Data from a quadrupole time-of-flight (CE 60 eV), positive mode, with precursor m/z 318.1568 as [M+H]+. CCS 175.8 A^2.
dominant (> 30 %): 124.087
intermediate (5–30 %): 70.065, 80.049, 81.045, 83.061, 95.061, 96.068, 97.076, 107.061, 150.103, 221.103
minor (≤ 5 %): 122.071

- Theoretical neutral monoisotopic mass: 317.1488
- Precursor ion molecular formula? C15H20N5O3+
- Fragment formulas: 124.087 C6H10N3+; 96.068 C5H8N2+; 95.061 C5H7N2+; 83.061 C4H7N2+; 80.049 C5H6N+
- Looking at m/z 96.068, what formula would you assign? C5H8N2+
- What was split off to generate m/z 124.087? C9H10N2O3
- Signature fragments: 70.065 = pyrrolinium (proline/pyrrolidine immonium)
- Neutral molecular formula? C15H19N5O3
- In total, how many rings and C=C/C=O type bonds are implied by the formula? 9
- Structural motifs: lactam, imide, urea, pyrrolidine, pyrazole
- 2D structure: Cc1cc(N2CCC(N3C(=O)C4CCCN4C3=O)C2=O)n(C)n1
- Can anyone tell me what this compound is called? (7aS)-2-[1-(1,3-dimethyl-1H-pyrazol-5-yl)-2-oxopyrrolidin-3-yl]-hexahydro-1H-pyrrolo[1,2-c]imidazole-1,3-dione
